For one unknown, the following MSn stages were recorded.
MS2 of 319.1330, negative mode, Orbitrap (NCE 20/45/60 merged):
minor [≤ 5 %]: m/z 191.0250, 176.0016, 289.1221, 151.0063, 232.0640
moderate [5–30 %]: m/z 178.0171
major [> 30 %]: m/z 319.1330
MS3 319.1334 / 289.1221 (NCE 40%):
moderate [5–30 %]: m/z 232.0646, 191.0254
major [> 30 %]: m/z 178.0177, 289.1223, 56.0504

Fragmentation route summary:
C16H20ClN4O-, minus CH2O gives C15H18ClN4-
What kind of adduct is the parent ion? [M-H]-
Which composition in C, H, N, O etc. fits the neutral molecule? C16H21ClN4O
Structural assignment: Clc1ccc2c(NCCCCN3CCOCC3)ncnc2c1
